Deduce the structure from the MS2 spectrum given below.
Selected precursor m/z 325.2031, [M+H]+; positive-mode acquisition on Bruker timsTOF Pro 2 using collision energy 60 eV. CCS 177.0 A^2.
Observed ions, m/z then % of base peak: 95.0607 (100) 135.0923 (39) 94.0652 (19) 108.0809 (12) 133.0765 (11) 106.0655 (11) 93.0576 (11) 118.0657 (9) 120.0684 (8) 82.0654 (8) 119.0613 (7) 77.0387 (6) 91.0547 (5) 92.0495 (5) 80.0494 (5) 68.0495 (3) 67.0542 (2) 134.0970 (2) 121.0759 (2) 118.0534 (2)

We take [M+H]+, so the intact neutral weighs 325.2031 - 1.0073 = 324.1958 Da.
Of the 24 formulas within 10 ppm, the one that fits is C19H24N4O (+2.5 ppm, RDBE 10).
Main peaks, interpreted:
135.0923 C8H11N2+, loss of C11H14N2O
133.0765 C8H9N2+, loss of C11H16N2O
108.0809 C7H10N+, loss of C12H15N3O
95.0607 C5H7N2+, loss of C14H18N2O
94.0652 C6H8N+, loss of C13H17N3O
Parts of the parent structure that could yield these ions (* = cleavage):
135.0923 *CCCC(*)c1cnn(C)c1
133.0765 *CCCC(*)c1cnn(C)c1
95.0607 *C(*)c1cnn(C)c1
On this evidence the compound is 2-[2-(1-methyl-1H-pyrazol-4-yl)pyrrolidin-1-yl]-1-(1,2,3,4-tetrahydroquinolin-1-yl)ethan-1-one (C19H24N4O), SMILES c1ccc2c(c1)N(C(=O)CN1CCCC1c1cnn(C)c1)CCC2.
